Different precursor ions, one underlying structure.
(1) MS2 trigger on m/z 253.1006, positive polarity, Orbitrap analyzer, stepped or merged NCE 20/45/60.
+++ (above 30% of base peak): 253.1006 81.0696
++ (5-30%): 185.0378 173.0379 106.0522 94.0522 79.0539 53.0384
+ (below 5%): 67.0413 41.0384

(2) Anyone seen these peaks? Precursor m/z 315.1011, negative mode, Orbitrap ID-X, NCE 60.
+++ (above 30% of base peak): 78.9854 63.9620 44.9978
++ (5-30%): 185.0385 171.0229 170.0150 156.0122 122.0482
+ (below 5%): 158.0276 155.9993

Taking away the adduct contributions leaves 270.1039 from 253.1006 as [M+H-H2O]+, 270.1029 from 315.1011 as [M+HCOO]-.
1. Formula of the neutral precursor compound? C12H18N2O3S
2. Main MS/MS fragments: from the [M+HCOO]- precursor, 171.0229 C6H7N2O2S-; 170.0150 C6H6N2O2S-; 156.0122 C6H6NO2S-; 78.9854 CH3O2S-; 63.9620 O2S-
3. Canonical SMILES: CS(=O)(=O)c1ccc(NCC2(O)CCCC2)nc1
